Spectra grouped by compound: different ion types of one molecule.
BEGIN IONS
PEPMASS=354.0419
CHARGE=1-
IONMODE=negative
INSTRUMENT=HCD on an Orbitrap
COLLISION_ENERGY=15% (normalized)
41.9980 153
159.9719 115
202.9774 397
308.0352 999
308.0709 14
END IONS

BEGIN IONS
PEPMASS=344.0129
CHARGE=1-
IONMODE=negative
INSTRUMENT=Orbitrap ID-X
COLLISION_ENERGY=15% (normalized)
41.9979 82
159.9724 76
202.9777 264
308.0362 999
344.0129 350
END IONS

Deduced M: 309.0437 from 354.0419 as [M+HCOO]-; 309.0435 from 344.0129 as [M+Cl]-.
Which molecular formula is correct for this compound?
C14H13Cl2N3O
Fragment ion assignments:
from the [M+HCOO]- precursor, 308.0352 C14H12Cl2N3O-; 202.9774 C7H5Cl2N2O-; 159.9719 C6H4Cl2N-; 41.9980 CNO-
Putative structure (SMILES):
O=C(NCCc1ccncc1)Nc1ccc(Cl)c(Cl)c1
